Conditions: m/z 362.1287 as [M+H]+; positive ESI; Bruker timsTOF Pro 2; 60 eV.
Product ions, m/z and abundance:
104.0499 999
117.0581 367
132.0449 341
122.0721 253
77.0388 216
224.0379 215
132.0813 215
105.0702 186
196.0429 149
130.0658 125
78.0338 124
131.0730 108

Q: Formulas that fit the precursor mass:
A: C16H19N5O3S (+1.6 ppm), C11H19F4N5O2S (+5.2 ppm), C10H24N3O9P (-9.9 ppm); 88 CHNOPSFCl formulas within 10 ppm
Q: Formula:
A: C16H19N5O3S
Q: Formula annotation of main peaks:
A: 224.0379 C10H10NO3S+, 196.0429 C9H10NO2S+, 132.0813 C9H10N+, 132.0449 C8H6NO+, 122.0721 C6H8N3+, 117.0581 C8H7N+, 104.0499 C7H6N+, 77.0388 C6H5+
Q: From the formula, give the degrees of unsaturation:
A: 10
Q: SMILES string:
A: C1Cc2nnc(CNC(=O)c3cccc(N4CCCS4(=O)=O)c3)n2C1
